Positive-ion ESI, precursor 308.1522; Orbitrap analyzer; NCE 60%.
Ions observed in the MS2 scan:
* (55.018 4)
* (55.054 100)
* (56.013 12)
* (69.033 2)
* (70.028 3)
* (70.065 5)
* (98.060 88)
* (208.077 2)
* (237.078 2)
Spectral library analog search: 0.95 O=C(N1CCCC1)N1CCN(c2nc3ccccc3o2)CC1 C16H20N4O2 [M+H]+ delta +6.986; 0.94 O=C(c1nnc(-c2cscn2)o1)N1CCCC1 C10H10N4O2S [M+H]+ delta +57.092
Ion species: [M+H]+
What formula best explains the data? C16H22ClN3O
Formula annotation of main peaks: 98.060 C5H8NO+, 70.065 C4H8N+, 56.013 C2H2NO+, 55.054 C4H7+, 55.018 C3H3O+
What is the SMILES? Cc1ccc(Cl)cc1N1CCN(C(=O)N2CCCC2)CC1
